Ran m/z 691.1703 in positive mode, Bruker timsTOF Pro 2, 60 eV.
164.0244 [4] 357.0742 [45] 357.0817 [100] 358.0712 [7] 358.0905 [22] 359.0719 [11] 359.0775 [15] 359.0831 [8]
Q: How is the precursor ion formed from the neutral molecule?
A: [2M+Na]+
Q: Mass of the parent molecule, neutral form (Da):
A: 334.0922
Q: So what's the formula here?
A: C15H18N4OS2
Q: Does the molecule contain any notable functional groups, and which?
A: amide, thioether, benzene ring
Q: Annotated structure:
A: CC(NC(=O)CSc1nnc(NC2CC2)s1)c1ccccc1
Q: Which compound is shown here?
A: 2-{[5-(cyclopropylamino)-1,3,4-thiadiazol-2-yl]sulfanyl}-N-(1-phenylethyl)acetamide
